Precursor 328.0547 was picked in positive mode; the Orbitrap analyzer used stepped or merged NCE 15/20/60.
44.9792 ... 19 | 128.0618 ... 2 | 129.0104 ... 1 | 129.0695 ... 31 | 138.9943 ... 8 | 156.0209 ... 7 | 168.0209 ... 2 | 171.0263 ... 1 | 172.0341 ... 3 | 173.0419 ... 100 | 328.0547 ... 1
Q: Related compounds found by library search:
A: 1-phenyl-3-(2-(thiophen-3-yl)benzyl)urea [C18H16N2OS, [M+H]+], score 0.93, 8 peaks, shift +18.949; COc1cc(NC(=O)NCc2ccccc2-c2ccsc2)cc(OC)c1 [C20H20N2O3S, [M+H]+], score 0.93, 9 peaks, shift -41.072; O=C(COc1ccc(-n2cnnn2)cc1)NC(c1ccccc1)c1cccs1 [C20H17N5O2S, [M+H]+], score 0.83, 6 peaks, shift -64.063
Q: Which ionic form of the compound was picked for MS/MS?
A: [M+H]+
Q: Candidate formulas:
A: C10H9F4N3O5 (-1.3 ppm), C8H18Cl2F2N3O2P (-2.3 ppm), C11H13F3NO5P (-2.8 ppm), C18H14ClNOS (-3.2 ppm), C10H16Cl2FN5S (-4.1 ppm); 44 CHNOPSFCl formulas within 5 ppm
Q: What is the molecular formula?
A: C18H14ClNOS
Q: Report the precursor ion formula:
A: C18H15ClNOS+
Q: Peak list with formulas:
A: 173.0419 C11H9S+; 172.0341 C11H8S+; 156.0209 C7H7ClNO+; 138.9943 C7H4ClO+
Q: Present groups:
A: amide; benzene ring; thiophene; aryl chloride
Q: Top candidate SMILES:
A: O=C(NCc1ccccc1-c1ccsc1)c1cccc(Cl)c1
